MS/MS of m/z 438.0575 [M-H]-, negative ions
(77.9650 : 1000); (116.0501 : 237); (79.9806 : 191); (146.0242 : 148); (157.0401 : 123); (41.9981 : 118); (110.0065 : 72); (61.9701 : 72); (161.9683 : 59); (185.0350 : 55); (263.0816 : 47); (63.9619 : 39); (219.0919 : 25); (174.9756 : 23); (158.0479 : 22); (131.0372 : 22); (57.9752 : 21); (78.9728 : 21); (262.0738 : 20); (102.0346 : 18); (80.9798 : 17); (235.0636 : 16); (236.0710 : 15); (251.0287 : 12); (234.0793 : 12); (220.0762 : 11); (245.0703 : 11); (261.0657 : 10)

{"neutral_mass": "439.0660", "formula": "C21H17N3O4S2", "diagnostic_ions": "41.9981 = cyanate", "groups": "amide; sulfonamide; benzene ring; thiophene", "smiles": "c1(-c2cnc(-c3ccccc3C(=O)NCc3ccc(S(N)(=O)=O)s3)o2)ccccc1", "instrument": "Orbitrap ID-X", "collision_energy": "NCE 60%"}
